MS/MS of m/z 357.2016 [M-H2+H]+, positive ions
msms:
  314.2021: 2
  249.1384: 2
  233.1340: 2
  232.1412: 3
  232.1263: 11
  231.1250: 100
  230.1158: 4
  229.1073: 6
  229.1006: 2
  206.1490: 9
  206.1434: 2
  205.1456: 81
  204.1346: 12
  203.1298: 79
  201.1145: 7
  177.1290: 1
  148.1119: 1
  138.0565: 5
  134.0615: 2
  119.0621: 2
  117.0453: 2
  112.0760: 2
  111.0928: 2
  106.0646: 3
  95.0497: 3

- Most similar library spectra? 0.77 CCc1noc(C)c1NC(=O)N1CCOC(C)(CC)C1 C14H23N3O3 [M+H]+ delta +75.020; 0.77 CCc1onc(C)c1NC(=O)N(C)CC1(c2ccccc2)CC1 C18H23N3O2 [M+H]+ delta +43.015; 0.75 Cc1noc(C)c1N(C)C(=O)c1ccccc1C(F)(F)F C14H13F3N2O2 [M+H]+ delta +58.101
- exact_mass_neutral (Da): 358.2117
- Candidate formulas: C11H31N6O5P (+1.7 ppm), C16H25F3N6 (+1.9 ppm), C10H27FN8O5 (+3.2 ppm), C18H26N6O2 (-4.9 ppm), C11H28F2N8OS (+6.9 ppm); 41 CHNOPSFCl formulas within 10 ppm
- Write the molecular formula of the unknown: C18H26N6O2
- Peak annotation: 231.1250 C12H15N4O+; 229.1073 C12H13N4O+; 205.1456 C11H17N4+; 203.1298 C11H15N4+; 201.1145 C11H13N4+
- How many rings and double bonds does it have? 9
- Tentative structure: NC(=O)C1CCC(NC(=O)N2CCc3nnc(N4CCCC4)cc3C2)C1
- MS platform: Bruker timsTOF Pro 2
- Which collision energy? 40 eV
